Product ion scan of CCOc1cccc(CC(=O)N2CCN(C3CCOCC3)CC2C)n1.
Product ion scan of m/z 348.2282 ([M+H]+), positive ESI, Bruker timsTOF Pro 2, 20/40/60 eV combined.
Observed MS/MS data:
80.0500 : 23 "C5H6N+" / 108.0448 : 24 "C6H6NO+" / 136.0397 : 35 "C7H6NO2+" / 136.0762 : 37 "C8H10NO+" / 164.0710 : 100 "C9H10NO2+" / 185.1652 : 88 "C10H21N2O+" / 348.2287 : 58 "C19H30N3O3+"
